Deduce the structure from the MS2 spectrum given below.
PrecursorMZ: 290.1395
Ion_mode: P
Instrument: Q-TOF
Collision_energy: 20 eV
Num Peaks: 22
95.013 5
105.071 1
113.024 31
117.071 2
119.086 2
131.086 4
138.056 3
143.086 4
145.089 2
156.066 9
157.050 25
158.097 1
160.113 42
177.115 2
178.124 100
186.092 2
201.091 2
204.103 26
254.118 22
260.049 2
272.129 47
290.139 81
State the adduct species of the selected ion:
[M+H]+
MONOISOTOPIC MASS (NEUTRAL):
289.1314
Fragment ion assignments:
272.129 C16H18NO3+, 254.118 C16H16NO2+, 204.103 C12H14NO2+, 178.124 C11H16NO+, 160.113 C11H14N+, 157.050 C7H9O4+, 156.066 C7H10NO3+, 113.024 C5H5O3+
What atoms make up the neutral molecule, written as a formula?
C16H19NO4
Q: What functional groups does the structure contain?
carboxylic acid; amide; benzene ring; morpholine
Annotated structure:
Cc1ccccc1C1CN(C(=O)C2(C(=O)O)CC2)CCO1
